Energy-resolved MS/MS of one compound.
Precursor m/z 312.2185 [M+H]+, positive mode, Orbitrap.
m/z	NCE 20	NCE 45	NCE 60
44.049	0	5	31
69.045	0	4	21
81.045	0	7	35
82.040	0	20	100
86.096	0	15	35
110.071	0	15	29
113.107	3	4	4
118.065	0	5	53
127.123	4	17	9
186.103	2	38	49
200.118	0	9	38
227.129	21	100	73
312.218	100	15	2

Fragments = 227.129 C13H15N4+, 186.103 C11H12N3+, 127.123 C7H15N2+, 86.096 C5H12N+, 81.045 C4H5N2+, 44.049 C2H6N+
Formula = C18H25N5
Smiles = C1CN(CCC)CCN1c1nc(-c2cccc(C)c2)nnc1C
